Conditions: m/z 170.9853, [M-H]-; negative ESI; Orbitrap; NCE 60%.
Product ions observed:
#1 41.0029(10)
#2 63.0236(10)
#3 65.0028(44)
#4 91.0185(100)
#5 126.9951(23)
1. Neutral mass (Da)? 171.9927
2. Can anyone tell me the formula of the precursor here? C7H4ClO3-
3. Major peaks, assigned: 126.9951 C6H4ClO-; 91.0185 C6H3O-; 63.0236 C5H3-
4. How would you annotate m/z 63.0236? C5H3-
5. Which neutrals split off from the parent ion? CO2 (carbon dioxide) to 126.9951
6. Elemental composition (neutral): C7H5ClO3
7. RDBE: 5
8. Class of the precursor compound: Benzenoids > Benzene and substituted derivatives > Benzoic acids and derivatives
9. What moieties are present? carboxylic acid, phenol, benzene ring, aryl chloride
10. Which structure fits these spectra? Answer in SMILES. O=C(O)c1ccc(Cl)cc1O
11. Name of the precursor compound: 4-Chlorosalicylic acid
